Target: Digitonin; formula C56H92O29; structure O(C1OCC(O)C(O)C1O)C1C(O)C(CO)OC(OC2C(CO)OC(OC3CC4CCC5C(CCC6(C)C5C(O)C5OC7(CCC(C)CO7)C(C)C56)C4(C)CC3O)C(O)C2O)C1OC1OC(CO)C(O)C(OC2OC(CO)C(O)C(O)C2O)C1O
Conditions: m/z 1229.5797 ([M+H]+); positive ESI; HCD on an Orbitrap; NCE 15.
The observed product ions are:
MID (5-30%):
449.329 [C27H45O5+]	431.317 [C27H43O4+]	259.083 [C11H15O7+]	127.039 [C6H7O3+]	115.039 [C5H7O3+]	97.028 [C5H5O2+]	91.039 [C3H7O3+]	85.028 [C4H5O2+]	73.028 [C3H5O2+]
HIGH (30-100%):
325.114 [C12H21O10+]	295.104 [C11H19O9+]	163.060 [C6H11O5+]	145.050 [C6H9O4+]
